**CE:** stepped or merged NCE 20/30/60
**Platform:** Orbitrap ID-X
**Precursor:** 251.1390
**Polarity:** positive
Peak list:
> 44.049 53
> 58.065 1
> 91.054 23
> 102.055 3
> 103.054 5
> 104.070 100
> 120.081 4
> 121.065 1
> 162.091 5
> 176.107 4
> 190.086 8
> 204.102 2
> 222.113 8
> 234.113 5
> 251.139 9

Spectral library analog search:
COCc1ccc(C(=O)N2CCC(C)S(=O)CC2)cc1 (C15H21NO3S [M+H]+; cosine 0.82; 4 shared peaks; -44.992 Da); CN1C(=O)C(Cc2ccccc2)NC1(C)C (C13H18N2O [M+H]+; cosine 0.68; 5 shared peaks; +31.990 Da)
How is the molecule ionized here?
[M+H]+
Chemical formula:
C13H18N2O3
Give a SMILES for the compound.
COC(=O)C(C)NC(=O)C(CN)c1ccccc1
